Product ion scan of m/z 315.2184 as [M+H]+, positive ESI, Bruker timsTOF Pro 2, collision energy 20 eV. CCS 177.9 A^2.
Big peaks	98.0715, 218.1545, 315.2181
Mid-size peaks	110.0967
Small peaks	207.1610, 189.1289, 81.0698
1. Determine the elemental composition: C18H26N4O
2. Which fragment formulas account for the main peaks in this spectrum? 218.1545 C14H20NO+, 207.1610 C11H19N4+, 110.0967 C7H12N+, 98.0715 C4H8N3+
3. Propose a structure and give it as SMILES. Cc1cccc(OC2CCCCC2NCc2nnc(C)n2C)c1
